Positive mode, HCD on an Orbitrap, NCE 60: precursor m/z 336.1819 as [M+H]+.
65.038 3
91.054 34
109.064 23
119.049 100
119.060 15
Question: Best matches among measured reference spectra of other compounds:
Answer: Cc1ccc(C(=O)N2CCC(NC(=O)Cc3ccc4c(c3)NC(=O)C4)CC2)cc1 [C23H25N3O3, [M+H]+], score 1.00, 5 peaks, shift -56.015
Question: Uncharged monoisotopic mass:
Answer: 335.1746
Question: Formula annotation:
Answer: C19H21N5O
Question: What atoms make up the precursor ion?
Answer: C19H22N5O+
Question: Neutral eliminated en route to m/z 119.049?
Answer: C11H15N5
Question: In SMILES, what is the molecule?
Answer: Cc1ccc(C(=O)N2CCC(Nc3ncnn4cccc34)CC2)cc1
Question: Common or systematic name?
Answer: 1-(4-methylbenzoyl)-N-{pyrrolo[2,1-f][1,2,4]triazin-4-yl}piperidin-4-amine
